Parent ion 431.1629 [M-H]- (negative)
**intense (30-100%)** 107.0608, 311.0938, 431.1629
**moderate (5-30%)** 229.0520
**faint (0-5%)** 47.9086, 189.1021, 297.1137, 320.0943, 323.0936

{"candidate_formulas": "C15H33N2O8PS (+1.5 ppm), C15H22F6N6O2 (-1.5 ppm), C23H21FN6O2 (-1.9 ppm), C12H26F2N8O5S (-3.0 ppm), C21H30ClFO6 (-3.1 ppm); 90 CHNOPSFCl formulas within 5 ppm", "formula": "C23H21FN6O2", "groups": "amide, benzene ring, pyridine, piperidine, pyrimidine, aryl fluoride", "smiles": "Cc1cccc(NC(=O)C2CCCN(c3ncnc4onc(-c5ccc(F)cc5)c34)C2)n1", "instrument": "Orbitrap ID-X", "collision_energy": "NCE 20%"}
